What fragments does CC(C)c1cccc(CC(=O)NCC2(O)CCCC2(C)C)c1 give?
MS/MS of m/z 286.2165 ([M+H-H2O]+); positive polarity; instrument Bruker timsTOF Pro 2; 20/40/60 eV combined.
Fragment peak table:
add_peak(148.0760, 1000)  add_peak(133.1016, 765)  add_peak(162.1281, 237)  add_peak(286.2171, 212)  add_peak(117.0699, 118)  add_peak(103.0547, 115)  add_peak(91.0548, 108)  add_peak(105.0704, 98)  add_peak(126.1282, 90)  add_peak(120.0810, 83)  add_peak(118.0776, 60)  add_peak(109.1018, 60).
Collision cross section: 178.8
